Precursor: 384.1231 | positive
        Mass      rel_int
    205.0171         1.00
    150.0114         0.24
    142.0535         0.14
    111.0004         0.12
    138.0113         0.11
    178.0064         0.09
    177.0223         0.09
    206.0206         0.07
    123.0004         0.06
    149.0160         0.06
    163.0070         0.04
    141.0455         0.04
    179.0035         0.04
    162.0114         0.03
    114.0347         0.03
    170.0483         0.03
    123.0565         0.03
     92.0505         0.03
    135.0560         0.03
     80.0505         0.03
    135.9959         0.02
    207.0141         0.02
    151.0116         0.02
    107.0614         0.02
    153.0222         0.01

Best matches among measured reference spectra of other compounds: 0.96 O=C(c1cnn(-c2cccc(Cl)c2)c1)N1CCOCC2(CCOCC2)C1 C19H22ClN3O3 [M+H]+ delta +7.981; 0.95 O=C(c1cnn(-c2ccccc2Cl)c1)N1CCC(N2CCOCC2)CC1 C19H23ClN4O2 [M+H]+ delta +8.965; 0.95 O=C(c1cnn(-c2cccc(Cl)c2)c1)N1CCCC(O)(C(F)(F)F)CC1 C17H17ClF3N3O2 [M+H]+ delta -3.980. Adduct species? [M+H]+. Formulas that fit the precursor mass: C12H23ClF4N3O2P (+1.5 ppm), C19H18ClN5O2 (+2.4 ppm), C15H23ClFNO7 (+2.9 ppm), C14H24ClFN3O4P (-4.9 ppm), C21H21NO4S (-8.6 ppm); 131 CHNOPSFCl formulas within 10 ppm. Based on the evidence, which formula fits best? C19H18ClN5O2. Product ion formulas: 205.0171 C10H6ClN2O+, 177.0223 C9H6ClN2+, 162.0114 C9H5ClN+, 141.0455 C9H5N2+, 111.0004 C6H4Cl+. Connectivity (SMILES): CCn1cnc2c(c1=O)CCN(C(=O)c1cnn(-c3cccc(Cl)c3)c1)C2. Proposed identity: 7-[1-(3-chlorophenyl)-1H-pyrazole-4-carbonyl]-3-ethyl-3H,4H,5H,6H,7H,8H-pyrido[3,4-d]pyrimidin-4-one. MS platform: Bruker timsTOF Pro 2. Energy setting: 60 eV. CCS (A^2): 199.9.
